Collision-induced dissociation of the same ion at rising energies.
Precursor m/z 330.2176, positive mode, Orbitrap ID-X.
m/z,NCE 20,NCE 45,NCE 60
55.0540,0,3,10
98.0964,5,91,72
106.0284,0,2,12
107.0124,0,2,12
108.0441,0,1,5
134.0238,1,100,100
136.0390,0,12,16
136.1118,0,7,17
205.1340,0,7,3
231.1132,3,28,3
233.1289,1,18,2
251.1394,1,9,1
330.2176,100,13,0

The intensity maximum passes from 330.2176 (C19H28N3O2+) at low energy to 134.0238 (C7H4NO2+) at high energy.
{"adduct": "[M+H]+", "formula": "C19H27N3O2", "smiles": "O=C(c1cncc(C(=O)N2CCCCCC2)c1)N1CCCCCC1"}
